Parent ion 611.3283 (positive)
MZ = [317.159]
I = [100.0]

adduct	[2M+Na]+
formula	C14H22N4O3
precursor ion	C28H44N8NaO6+
instrument	Bruker timsTOF Pro 2
collision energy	20 eV
ccs	242.8
